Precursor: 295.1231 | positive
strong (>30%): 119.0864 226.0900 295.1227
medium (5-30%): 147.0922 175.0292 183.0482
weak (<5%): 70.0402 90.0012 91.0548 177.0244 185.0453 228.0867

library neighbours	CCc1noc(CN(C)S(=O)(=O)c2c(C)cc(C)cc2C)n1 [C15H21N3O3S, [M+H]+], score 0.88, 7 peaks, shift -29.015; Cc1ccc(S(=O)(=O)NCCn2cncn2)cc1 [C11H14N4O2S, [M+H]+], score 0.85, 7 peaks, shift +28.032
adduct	[M+H]+
candidate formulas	C10H19FN4O3S (-1.2 ppm), C13H24ClO3P (+2.3 ppm), C13H18N4O2S (+2.6 ppm), C20H19Cl (-5.8 ppm); 32 CHNOPSFCl formulas within 10 ppm
formula	C13H18N4O2S
smiles	Cc1cc(C)c(S(=O)(=O)NCCn2cncn2)c(C)c1
instrument	Bruker timsTOF Pro 2
collision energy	20 eV
ccs	167.6
